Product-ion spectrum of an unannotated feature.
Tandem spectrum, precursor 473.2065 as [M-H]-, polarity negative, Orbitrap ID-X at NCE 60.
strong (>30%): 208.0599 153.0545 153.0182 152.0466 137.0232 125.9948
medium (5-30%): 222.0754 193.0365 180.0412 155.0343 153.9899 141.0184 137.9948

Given [M-H]-, one obtains M = 473.2065 + 1.0073 = 474.2138 Da.
Note: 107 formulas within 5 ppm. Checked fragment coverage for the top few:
C22H35ClN2O7 +1.0 ppm, 100%
C22H31N6O4P -1.4 ppm, 97%
C21H35N2O8P +1.4 ppm, 100%
C28H30N2O5 -3.6 ppm, 97%
Fragment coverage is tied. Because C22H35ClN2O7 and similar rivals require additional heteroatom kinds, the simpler C28H30N2O5 is chosen (-3.6 ppm; RDBE 15).
How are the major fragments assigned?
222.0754 C11H12NO4-, loss of C17H17NO
208.0599 C10H10NO4-, loss of C18H19NO
180.0412 C9H8O4-, loss of C19H21N2O
153.0545 C8H9O3-, loss of C20H20N2O2
152.0466 C8H8O3-, loss of C20H21N2O2
Fragment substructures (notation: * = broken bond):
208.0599 *N(*)C(=O)c1cc(OC)c(OC)c(OC)c1
So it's CCN(C(=O)c1cc(OC)c(OC)c(OC)c1)C(c1ccc(OC)cc1)c1c[nH]c2ccccc12, which fits C28H30N2O5.
